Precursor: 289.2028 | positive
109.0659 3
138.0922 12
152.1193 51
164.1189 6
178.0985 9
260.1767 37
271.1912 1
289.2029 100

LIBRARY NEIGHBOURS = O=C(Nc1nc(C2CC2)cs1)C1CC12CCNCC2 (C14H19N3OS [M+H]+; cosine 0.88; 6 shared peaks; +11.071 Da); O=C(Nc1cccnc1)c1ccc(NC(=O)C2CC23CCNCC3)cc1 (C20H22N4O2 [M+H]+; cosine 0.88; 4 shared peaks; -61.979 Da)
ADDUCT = [M+H]+
FORMULA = C16H24N4O
FRAGMENTS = 260.1767 C15H22N3O+; 152.1193 C8H14N3+; 138.0922 C8H12NO+
SMILES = CCn1nc(NC(=O)C2CC23CCNCC3)cc1C1CC1
NAME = N-(5-cyclopropyl-1-ethyl-1H-pyrazol-3-yl)-6-azaspiro[2.5]octane-1-carboxamide
INSTRUMENT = Bruker timsTOF Pro 2
COLLISION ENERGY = 20 eV
CCS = 177.9
